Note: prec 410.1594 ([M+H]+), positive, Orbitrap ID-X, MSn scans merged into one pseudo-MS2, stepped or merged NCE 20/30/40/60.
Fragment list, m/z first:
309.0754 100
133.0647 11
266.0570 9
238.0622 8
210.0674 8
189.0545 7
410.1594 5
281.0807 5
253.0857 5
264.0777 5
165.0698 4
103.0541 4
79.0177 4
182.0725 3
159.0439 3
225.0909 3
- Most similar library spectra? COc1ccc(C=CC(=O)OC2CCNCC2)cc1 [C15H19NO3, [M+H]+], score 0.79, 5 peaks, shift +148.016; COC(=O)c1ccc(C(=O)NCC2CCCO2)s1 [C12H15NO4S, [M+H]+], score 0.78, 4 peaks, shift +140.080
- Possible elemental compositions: C23H23NO6 (-1.0 ppm), C16H26ClF2N5OS (+1.6 ppm), C24H24FNO2S (+2.3 ppm), C21H23ClF3N3 (-2.8 ppm), C16H21ClFN9O (-5.0 ppm); 69 CHNOPSFCl formulas within 5 ppm
- Molecular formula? C23H23NO6
- How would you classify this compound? Organoheterocyclic compounds > Benzopyrans > 1-benzopyrans
- Enter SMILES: O=C(NCC1CCCO1)c1ccc(Oc2c(C)oc3cc(OC)ccc3c2=O)cc1
